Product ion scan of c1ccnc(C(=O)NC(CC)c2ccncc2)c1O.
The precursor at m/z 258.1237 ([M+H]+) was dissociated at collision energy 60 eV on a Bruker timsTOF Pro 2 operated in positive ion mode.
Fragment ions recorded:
-----
78.034; 0.04 C5H4N+
79.042; 0.53 C5H5N+
80.050; 0.77 C5H6N+
92.049; 0.02 C6H6N+
93.057; 0.11 C6H7N+
94.029; 0.09 C5H4NO+
94.065; 0.17 C6H8N+
96.045; 0.07 C5H6NO+
104.050; 0.04 C7H6N+
107.061; 1.00 C6H7N2+
118.066; 0.03 C8H8N+
120.081; 0.03 C8H10N+
121.077; 0.84 C7H9N2+
131.061; 0.02 C8H7N2+
134.048; 0.10 C7H6N2O+
224.082; 0.02 C13H10N3O+
-----
CCS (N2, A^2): 165.4
